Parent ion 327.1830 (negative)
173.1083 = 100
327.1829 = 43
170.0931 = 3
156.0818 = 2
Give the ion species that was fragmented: [M-H]-. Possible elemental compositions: C10H26ClFN8O (+0.2 ppm), C11H24N10S (-1.0 ppm), C18H24N4O2 (+1.1 ppm), C15H28ClF3N2 (+2.9 ppm), C14H20N10 (+9.3 ppm); 31 CHNOPSFCl formulas within 10 ppm. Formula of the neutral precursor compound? C18H24N4O2. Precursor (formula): C18H23N4O2-. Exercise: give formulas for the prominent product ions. 173.1083 C11H13N2-, 170.0931 C7H12N3O2-. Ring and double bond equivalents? 9. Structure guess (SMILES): CC(=O)N1CCC(NC(=O)NCCc2c[nH]c3cc(C)ccc23)C1. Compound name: 3-[(3R)-1-acetylpyrrolidin-3-yl]-1-[2-(6-methyl-1H-indol-3-yl)ethyl]urea. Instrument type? Bruker timsTOF Pro 2. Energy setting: 20 eV. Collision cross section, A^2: 175.0.
